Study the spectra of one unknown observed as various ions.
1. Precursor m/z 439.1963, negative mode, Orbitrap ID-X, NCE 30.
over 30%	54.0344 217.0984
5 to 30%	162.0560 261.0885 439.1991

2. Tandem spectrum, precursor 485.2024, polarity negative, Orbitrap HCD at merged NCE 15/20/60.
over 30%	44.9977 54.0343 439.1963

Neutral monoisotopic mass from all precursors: 440.2036 from 439.1963 as [M-H]-; 440.2042 from 485.2024 as [M+HCOO]-.
{"formula": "C21H27F3N4O3", "fragments": "from the [M-H]- precursor, 217.0984 C12H13N2O2-; 54.0344 C3H4N-", "smiles": "COc1ccc(OC)c(-c2cc(C(=O)NCC3CCN(CC(F)(F)F)CC3)n(C)n2)c1"}
